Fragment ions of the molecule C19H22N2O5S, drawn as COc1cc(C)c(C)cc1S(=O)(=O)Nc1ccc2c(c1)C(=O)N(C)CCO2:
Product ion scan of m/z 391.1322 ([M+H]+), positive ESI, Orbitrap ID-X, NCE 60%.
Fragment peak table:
strong (>30%): 135.0675 149.0468 192.0890
medium (5-30%): 55.0414 79.0539 93.0569 105.0696 120.0440 121.0519 135.0311 148.0991 152.0338 153.0417 191.0811
weak (<5%): 58.0649 106.0648 107.0724 123.0800 133.0757 134.0232
